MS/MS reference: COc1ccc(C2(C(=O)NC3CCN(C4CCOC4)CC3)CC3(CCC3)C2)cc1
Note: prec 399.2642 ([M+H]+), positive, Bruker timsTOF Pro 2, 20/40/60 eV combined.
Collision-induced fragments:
**30-100%** 159.0808 / 399.2654
**5-30%** 91.0545 / 121.0650 / 133.0650 / 144.0574 / 145.0644 / 147.0807 / 154.1228 / 158.0731 / 173.0964 / 201.1278
**0-5%** 93.0701 / 129.0701 / 135.0804 / 172.0885
CCS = 203.2
